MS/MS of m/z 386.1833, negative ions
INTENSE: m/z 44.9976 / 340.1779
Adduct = [M+HCOO]-
Candidate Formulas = C18H23N5O2 (-0.2 ppm), C18H31NOS2 (+1.1 ppm), C15H27ClF3N3 (+1.6 ppm), C10H27N7O4S (+1.7 ppm), C15H24FN5O3 (-3.6 ppm); 15 CHNOPSFCl formulas within 5 ppm
Formula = C18H23N5O2
Fragments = 340.1779 C18H22N5O2-
Smiles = Cc1ccc(N2CCN(CC(=O)NCCCn3ccnc3)C2=O)cc1
Instrument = Orbitrap ID-X
Collision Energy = 15% (normalized)
